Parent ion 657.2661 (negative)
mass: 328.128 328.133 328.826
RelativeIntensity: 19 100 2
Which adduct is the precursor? [2M-H]-
What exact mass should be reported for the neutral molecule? 329.1376
Give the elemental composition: C17H19N3O4
Can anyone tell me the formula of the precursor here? C34H37N6O8-
Instrument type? Bruker timsTOF Pro 2
Which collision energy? 20 eV
CCS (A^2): 272.2
